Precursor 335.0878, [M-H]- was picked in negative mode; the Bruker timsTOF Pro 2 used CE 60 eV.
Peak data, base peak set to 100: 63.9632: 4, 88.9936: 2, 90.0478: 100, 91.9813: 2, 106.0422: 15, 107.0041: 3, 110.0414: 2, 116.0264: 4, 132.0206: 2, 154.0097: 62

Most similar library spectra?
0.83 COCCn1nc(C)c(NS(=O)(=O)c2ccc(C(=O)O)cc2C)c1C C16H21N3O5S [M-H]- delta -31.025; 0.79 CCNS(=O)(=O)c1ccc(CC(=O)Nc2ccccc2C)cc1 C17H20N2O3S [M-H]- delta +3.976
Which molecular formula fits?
C16H17FN2O3S
Main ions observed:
116.0264 C8H4O-, 90.0478 C7H6-, 63.9632 O2S-
Deduced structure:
CCNS(=O)(=O)c1ccc(CC(=O)Nc2cccc(F)c2)cc1
